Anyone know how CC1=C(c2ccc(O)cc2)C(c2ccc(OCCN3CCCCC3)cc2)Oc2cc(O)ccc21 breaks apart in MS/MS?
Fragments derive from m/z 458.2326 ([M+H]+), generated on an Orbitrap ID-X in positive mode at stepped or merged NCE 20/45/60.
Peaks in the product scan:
> 30 %	112.1119, 458.2328
5–30 %	69.0697, 84.0805, 85.0884
≤ 5 %	44.0494, 55.0541, 56.0493, 58.0650, 70.0649, 98.0961, 253.0863
